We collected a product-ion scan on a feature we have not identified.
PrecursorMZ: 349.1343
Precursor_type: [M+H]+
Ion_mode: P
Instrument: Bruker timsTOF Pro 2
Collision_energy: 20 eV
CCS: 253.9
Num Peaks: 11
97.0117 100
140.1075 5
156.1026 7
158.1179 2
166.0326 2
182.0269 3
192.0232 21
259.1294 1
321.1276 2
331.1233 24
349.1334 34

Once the [M+H]+ adduct is accounted for, M = 349.1343 - 1.0073 = 348.1270 Da.
Accurate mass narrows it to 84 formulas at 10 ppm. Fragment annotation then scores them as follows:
C11H15F3N8O2 0.0 ppm, 100%
C14H25N2O4PS -0.7 ppm, 100%
C12H20N4O8 -3.1 ppm, 100%
C10H19F3N4O6 +3.9 ppm, 100%
C16H20N4O3S +4.1 ppm, 100%
Tied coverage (C16H20N4O3S / C12H20N4O8). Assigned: C16H20N4O3S | +4.1 ppm | RDBE 9
Key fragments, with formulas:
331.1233 C16H19N4O2S+, loss of water (H2O)
192.0232 C8H6N3OS+, loss of C8H15NO2
156.1026 C8H14NO2+, loss of C8H7N3OS
140.1075 C8H14NO+, loss of C8H7N3O2S
97.0117 C5H5S+, loss of C11H16N4O3
Bond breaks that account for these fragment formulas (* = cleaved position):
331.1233 *C(=O)CCC1CCCCN1C(=O)c1cn(Cc2cccs2)nn1
192.0232 *C(=O)c1cn(Cc2cccs2)nn1
156.1026 *N1CCCCC1CCC(=O)O
97.0117 *Cc1cccs1
Result: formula C16H20N4O3S, SMILES O=C(O)CCC1CCCCN1C(=O)c1cn(Cc2cccs2)nn1
